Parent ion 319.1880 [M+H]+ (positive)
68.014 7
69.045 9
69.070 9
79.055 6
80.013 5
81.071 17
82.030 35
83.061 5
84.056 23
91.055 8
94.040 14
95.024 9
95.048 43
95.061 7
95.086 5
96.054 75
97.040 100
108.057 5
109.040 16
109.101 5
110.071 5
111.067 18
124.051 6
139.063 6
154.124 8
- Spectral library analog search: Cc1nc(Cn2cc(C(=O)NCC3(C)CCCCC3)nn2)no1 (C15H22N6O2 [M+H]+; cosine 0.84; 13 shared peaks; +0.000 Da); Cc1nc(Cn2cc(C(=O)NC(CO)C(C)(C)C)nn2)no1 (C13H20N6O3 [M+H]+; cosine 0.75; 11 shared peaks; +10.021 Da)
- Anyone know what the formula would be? C15H22N6O2
- SMILES: Cc1nc(Cn2cc(C(=O)NCCC3CCCCC3)nn2)no1
- MS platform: Bruker timsTOF Pro 2
- Energy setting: 60 eV
- Collision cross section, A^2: 186.0
